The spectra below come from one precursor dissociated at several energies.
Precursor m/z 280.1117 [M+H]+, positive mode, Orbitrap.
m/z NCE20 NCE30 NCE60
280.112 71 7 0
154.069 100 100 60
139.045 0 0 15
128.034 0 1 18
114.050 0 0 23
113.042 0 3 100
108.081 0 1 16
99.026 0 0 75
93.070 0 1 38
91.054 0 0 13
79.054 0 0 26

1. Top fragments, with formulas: 154.069 C8H12NS+, 139.045 C7H9NS+
2. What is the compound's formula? C13H17N3O2S
3. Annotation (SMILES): Cc1ocnc1C(=O)NCc1nc(C(C)(C)C)cs1
